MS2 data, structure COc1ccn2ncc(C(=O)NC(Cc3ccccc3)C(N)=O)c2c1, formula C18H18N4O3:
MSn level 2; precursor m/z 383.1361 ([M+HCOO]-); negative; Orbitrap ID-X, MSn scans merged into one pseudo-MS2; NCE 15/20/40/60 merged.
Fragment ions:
strong (>30%): 132.033 [C7H4N2O-] 337.129 [C18H17N4O3-]
medium (5-30%): 41.998 [CNO-] 44.998 104.038 [C6H4N2-] 147.056 [C8H7N2O-] 190.061 [C9H8N3O2-]
weak (<5%): 63.011 98.012 [C3H2N2O2-] 146.060 [C9H8NO-]
